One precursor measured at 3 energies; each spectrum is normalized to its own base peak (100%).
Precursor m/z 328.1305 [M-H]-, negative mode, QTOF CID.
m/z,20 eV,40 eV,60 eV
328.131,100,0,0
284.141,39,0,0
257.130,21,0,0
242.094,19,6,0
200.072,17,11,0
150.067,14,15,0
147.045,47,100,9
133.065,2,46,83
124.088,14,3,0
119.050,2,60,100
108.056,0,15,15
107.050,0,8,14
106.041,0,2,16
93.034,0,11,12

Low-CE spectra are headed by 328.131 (C17H18N3O4-); high-CE spectra are headed by 119.050 (C8H7O-).
Question: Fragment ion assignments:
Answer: 284.141 C16H18N3O2-; 242.094 C13H12N3O2-; 150.067 C7H8N3O-; 147.045 C9H7O2-; 133.065 C9H9O-; 124.088 C6H10N3-; 119.050 C8H7O-; 108.056 C5H6N3-
Question: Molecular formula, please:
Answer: C17H19N3O4
Question: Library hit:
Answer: 2-[4-(3,4-dihydro-2H-1-benzopyran-3-amido)-1H-pyrazol-1-yl]-2-methylpropanoic acid
Question: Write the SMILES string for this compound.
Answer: CC(C)(C(=O)O)n1cc(NC(=O)C2COc3ccccc3C2)cn1
